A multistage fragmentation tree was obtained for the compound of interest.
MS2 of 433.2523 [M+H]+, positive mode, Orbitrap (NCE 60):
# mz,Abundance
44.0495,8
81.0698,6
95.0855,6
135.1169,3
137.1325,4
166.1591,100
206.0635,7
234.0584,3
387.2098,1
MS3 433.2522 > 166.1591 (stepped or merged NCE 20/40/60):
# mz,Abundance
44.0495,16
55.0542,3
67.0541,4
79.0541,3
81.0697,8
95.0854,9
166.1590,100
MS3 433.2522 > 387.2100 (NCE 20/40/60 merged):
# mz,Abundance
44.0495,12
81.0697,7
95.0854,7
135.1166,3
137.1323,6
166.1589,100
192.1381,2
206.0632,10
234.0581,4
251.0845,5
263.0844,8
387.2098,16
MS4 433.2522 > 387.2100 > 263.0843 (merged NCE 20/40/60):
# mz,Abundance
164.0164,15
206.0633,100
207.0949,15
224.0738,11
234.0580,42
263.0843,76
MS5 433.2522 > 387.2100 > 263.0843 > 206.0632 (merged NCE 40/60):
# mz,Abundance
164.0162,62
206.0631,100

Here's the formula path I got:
C24H37N2O3S+ -(C13H17NO3S)-> C11H20N+
C24H37N2O3S+ -(C2H6O)-> C22H31N2O2S+ -(C9H16)-> C13H15N2O2S+ -(C2H3NO)-> C11H12NOS+
{"formula": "C24H36N2O3S", "smiles": "CCOC(=O)c1c(NC(=O)CN2CC3(C)CC2CC(C)(C)C3)sc2c1CCC(C)C2"}
